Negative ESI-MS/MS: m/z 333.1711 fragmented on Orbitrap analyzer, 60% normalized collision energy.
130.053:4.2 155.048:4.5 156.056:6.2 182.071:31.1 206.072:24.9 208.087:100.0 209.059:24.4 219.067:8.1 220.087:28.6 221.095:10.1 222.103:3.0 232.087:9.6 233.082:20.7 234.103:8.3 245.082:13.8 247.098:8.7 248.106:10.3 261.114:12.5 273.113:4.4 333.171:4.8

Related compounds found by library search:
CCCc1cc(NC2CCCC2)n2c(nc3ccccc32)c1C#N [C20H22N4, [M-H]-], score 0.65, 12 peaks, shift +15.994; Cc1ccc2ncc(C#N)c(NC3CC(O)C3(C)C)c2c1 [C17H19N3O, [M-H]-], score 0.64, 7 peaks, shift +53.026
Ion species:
[M-H]-
Suggest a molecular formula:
C20H22N4O
What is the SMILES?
CCc1c(C)c(C#N)c2nc3ccccc3n2c1NCC1CCCO1
